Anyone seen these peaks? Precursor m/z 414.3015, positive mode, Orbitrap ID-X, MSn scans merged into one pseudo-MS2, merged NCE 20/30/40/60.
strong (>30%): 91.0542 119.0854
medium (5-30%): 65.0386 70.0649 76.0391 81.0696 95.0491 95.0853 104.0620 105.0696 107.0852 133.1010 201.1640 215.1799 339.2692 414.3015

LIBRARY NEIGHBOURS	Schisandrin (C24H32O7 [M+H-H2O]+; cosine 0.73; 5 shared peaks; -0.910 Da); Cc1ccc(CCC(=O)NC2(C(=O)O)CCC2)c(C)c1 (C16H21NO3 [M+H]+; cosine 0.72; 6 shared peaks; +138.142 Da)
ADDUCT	[M+H-2H2O]+
CANDIDATE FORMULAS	C23H44FNO6 (+0.2 ppm), C26H43NO5 (+2.7 ppm), C25H44N3O2P (-3.9 ppm), C23H47NO5S (-4.8 ppm); 15 CHNOPSFCl formulas within 5 ppm
FORMULA	C26H43NO5
CLASS	Steroids and steroid derivatives / Bile acids, alcohols and derivatives
NP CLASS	Terpenoids > Steroids > Cholane steroids
SMILES	CC(CCC(=O)NCC(=O)O)C1CCC2C3C(O)CC4CC(O)CCC4(C)C3CCC12C
MAIN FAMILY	Hominidae
